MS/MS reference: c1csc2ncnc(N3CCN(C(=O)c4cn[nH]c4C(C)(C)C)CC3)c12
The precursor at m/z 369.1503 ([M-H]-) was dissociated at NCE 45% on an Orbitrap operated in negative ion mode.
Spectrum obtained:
ms2 <- data.frame(MZ = c(123.0922, 150.0125, 158.0354, 164.0283, 176.0282, 192.1135, 219.0703, 369.1501),
  RelativeIntensity = c(17, 39, 5, 2, 20, 11, 100, 34),
  ann = c("C7H11N2-", "C6H4N3S-", "C8H4N3O-", "C7H6N3S-", "C8H6N3S-", "C10H14N3O-", "C10H11N4S-", "C18H21N6OS-"))
